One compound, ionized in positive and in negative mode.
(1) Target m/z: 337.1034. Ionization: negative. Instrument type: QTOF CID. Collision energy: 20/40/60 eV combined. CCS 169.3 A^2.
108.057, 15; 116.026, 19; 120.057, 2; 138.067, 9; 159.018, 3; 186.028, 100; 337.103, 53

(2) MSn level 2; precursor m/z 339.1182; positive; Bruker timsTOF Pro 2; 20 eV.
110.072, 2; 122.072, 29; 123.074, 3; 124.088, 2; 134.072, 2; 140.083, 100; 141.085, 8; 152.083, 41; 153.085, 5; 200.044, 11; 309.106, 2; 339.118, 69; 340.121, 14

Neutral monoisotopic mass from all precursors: 338.1107 from 337.1034 as [M-H]-, 338.1109 from 339.1182 as [M+H]+.
Elemental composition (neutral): C14H13F3N6O
Product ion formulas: from the [M-H]- precursor, 186.028 C7H3F3N3-; 159.018 C6H2F3N2-; 138.067 C6H8N3O-
What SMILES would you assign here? N#Cc1ccc(C(F)(F)F)nc1NCC1CCOC1c1ncn[nH]1
Name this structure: 2-({[(2S,3S)-2-(1H-1,2,4-triazol-5-yl)oxolan-3-yl]methyl}amino)-6-(trifluoromethyl)pyridine-3-carbonitrile
